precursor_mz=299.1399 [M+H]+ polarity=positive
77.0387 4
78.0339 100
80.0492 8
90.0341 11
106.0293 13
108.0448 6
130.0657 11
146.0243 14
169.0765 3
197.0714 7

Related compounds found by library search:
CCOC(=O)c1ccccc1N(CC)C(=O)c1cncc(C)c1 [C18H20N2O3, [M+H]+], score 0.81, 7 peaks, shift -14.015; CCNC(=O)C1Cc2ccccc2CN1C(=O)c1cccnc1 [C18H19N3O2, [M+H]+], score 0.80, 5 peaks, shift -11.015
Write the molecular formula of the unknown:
C17H18N2O3
Connectivity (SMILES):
CCOC(=O)c1ccccc1N(CC)C(=O)c1cccnc1
MS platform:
Bruker timsTOF Pro 2
Which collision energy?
60 eV
Collision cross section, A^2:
169.7
